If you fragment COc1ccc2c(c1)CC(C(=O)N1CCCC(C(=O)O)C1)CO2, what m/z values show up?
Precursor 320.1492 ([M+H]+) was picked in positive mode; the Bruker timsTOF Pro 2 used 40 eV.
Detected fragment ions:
79.0545 4, 84.0812 33, 103.0545 10
105.0702 21, 107.0501 6, 112.0761 51
120.0569 5, 121.0653 4, 130.0868 34
131.0494 4, 132.0575 3, 135.0811 61
145.0657 3, 148.0523 4, 163.0761 100
